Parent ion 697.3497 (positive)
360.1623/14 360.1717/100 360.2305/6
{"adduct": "[2M+Na]+", "formula": "C17H24FN3O3", "instrument": "Bruker timsTOF Pro 2", "collision_energy": "20 eV", "ccs": "249.8"}
